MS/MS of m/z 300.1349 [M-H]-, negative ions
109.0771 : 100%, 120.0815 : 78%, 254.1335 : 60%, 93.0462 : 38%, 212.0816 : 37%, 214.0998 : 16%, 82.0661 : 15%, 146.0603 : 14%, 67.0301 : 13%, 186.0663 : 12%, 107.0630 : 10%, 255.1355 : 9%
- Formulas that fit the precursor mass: C16H19N3O3 (-1.5 ppm), C9H19N9OS (-3.8 ppm), C12H15N9O (+7.4 ppm), C15H24ClNO3 (-7.6 ppm); 29 CHNOPSFCl formulas within 10 ppm
- Write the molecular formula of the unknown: C16H19N3O3
- MS2 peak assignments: 214.0998 C12H12N3O-; 212.0816 C12H10N3O-; 120.0815 C8H10N-; 109.0771 C6H9N2-; 93.0462 C5H5N2-
- How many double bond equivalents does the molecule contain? 9
- Which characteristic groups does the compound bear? carboxylic acid; amide; benzene ring; pyrazole
- Which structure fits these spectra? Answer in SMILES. CC(C)n1ccc(C(=O)Nc2cccc(CCC(=O)O)c2)n1
- Instrument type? Bruker timsTOF Pro 2
- CE: 40 eV
- Collision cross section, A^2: 172.5
